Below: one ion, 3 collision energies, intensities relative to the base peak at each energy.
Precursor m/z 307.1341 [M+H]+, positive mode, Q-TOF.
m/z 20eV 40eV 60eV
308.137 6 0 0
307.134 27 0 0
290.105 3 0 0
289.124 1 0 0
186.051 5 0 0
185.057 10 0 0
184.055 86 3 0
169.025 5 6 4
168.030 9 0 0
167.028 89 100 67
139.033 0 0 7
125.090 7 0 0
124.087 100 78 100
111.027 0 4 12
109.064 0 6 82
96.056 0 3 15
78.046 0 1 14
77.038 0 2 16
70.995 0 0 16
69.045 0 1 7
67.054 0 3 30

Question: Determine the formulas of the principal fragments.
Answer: 184.055 C7H10N3OS+; 167.028 C7H7N2OS+; 124.087 C6H10N3+; 96.056 C4H6N3+
Question: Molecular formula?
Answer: C13H18N6OS
Question: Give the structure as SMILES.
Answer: CCc1n[nH]c(C(C)Sc2nnc(C)c(C)c2C(N)=O)n1
